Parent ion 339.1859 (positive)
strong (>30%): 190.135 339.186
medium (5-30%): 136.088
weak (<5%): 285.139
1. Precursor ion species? [M+H]+
2. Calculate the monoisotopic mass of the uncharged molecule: 338.1776
3. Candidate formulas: C16H26N4O2S (+2.9 ppm), C13H22N8O3 (-8.5 ppm), C21H26N2S (-9.0 ppm), C15H25F3N2O3 (-9.2 ppm); 35 CHNOPSFCl formulas within 10 ppm
4. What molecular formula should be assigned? C16H26N4O2S
5. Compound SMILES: Cc1ccnc(N2CCCC(N(C3CCC3)S(C)(=O)=O)CC2)n1
6. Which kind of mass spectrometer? Bruker timsTOF Pro 2
7. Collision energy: 20 eV
8. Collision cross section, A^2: 176.1
